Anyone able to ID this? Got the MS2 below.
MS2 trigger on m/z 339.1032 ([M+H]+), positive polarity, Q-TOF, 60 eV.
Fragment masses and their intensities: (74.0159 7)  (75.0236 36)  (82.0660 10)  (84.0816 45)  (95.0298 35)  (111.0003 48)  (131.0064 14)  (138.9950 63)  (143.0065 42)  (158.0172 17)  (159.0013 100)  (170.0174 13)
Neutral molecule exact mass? 338.0946. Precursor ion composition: C15H17ClFN4O2+. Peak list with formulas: 170.0174 C8H6ClFN+; 159.0013 C7H5ClFO+; 158.0172 C7H6ClFN+; 143.0065 C7H5ClF+; 138.9950 C7H4ClO+; 131.0064 C6H5ClF+; 95.0298 C6H4F+; 84.0816 C5H10N+. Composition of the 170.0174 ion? C8H6ClFN+. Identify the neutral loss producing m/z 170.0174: C7H11N3O2. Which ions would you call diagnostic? 84.0816 = tetrahydropyridinium (piperidine type). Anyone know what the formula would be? C15H16ClFN4O2. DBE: 9. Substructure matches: carboxylic acid, tertiary amine, benzene ring, piperidine, aryl fluoride, aryl chloride. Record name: 2-(2-chloro-6-fluorophenyl)-2-[3-(1H-1,2,3-triazol-1-yl)piperidin-1-yl]acetic acid. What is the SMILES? O=C(O)C(c1c(F)cccc1Cl)N1CCCC(n2ccnn2)C1.
